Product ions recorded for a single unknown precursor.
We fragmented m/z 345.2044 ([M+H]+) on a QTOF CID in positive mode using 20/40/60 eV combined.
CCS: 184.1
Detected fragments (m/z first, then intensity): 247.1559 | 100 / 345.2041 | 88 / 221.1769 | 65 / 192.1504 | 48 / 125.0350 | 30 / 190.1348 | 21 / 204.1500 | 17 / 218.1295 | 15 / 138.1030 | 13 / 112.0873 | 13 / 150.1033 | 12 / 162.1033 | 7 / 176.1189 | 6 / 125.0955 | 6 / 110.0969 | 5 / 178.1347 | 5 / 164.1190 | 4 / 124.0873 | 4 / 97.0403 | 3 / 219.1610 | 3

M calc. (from [M+H]+): 345.2044 - 1.0073 = 344.1971 Da
Elemental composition C17H24N6O2 (+3.0 ppm, RDBE 9), picked from 37 formulas within 10 ppm.
Here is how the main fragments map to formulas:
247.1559 C13H19N4O+, loss of C4H6N2O
221.1769 C12H21N4+, loss of C5H4N2O2
218.1295 C12H16N3O+, loss of C5H9N3O
204.1500 C12H18N3+, loss of C5H7N3O2
192.1504 C11H18N3+, loss of C6H7N3O2
190.1348 C11H16N3+, loss of C6H9N3O2
125.0350 C5H5N2O2+, loss of C12H20N4
Annotated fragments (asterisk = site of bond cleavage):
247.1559 *C(=O)N1CC(c2nc(C(C)C)n[nH]2)C(C2CC2)C1
221.1769 *N1CC(c2nc(C(C)C)n[nH]2)C(C2CC2)C1
204.1500 *CC(c1nc(C(C)C)n[nH]1)C(C*)C1CC1
125.0350 *C(=O)c1c[nH]c(=O)n1C
Candidate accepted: CC(C)c1n[nH]c(C2CN(C(=O)c3c[nH]c(=O)n3C)CC2C2CC2)n1, C17H24N6O2.
Isomers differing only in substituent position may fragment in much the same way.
